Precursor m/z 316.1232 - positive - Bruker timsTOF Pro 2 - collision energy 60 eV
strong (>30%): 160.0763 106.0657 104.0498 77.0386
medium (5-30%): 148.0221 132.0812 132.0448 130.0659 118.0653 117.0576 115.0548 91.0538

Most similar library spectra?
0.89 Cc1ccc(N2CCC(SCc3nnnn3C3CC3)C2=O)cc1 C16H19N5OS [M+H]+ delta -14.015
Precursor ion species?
[M+H]+
neutral_monoisotopic_mass:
315.1154
Provide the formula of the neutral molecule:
C15H17N5OS
What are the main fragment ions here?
160.0763 C10H10NO+; 132.0812 C9H10N+; 132.0448 C8H6NO+; 130.0659 C9H8N+; 117.0576 C8H7N+; 106.0657 C7H8N+; 104.0498 C7H6N+; 77.0386 C6H5+
Structure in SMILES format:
c1cccc(N2CCC(SCc3nnnn3C3CC3)C2=O)c1
